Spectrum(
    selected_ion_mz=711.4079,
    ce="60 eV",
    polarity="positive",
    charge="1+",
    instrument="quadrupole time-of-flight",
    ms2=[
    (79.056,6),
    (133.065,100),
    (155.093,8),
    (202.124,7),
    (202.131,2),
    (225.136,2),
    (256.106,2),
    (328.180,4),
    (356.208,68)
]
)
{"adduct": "[2M+H]+", "neutral_mass": "355.2008", "formula": "C19H25N5O2", "fragments": "356.208 C19H26N5O2+, 202.124 C13H16NO+, 155.093 C6H11N4O+, 133.065 C9H9O+", "rdbe": "10", "groups": "amide, tertiary amine, benzene ring, pyrrolidine, pyrimidine", "smiles": "CCc1ccccc1C(=O)N1CCC(N(C)Cc2cc(=O)[nH]c(N)n2)C1"}
